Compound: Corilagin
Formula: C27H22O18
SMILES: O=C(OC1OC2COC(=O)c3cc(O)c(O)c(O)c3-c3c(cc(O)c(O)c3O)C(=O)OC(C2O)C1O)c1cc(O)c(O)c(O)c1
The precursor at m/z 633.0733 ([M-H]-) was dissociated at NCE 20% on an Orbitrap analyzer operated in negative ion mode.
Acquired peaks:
MZ | Relative intensity | annotation
--- | --- | ---
275.0183 | 9 | 
300.9969 | 55 | 
463.0511 | 9 | C20H15O13-
633.0716 | 100 | C27H21O18-
